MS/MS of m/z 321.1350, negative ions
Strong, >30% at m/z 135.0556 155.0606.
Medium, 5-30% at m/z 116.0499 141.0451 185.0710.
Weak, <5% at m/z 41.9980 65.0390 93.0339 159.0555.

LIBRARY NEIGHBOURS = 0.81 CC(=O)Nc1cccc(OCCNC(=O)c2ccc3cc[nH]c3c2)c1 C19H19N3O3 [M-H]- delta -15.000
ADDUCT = [M-H]-
FORMULA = C18H18N4O2
FRAGMENTS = 185.0710 C11H9N2O-; 155.0606 C10H7N2-; 141.0451 C9H5N2-; 135.0556 C7H7N2O-; 116.0499 C8H6N-
SMILES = O=C(NCCn1cnc(C2CC2)cc1=O)c1ccc2cc[nH]c2c1
INSTRUMENT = Orbitrap ID-X
COLLISION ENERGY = NCE 60%
